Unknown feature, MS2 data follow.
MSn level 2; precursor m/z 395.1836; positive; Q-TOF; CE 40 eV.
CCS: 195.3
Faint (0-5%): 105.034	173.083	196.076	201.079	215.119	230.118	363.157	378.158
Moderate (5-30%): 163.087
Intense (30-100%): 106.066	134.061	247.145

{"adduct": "[M+H]+", "precursor_ion": "C20H23N6O3+", "formula": "C20H22N6O3", "rdbe": "13", "smiles": "COC1(c2nc(-c3cnccn3)no2)CCN(Cc2ccc(C(N)=O)cc2)CC1"}
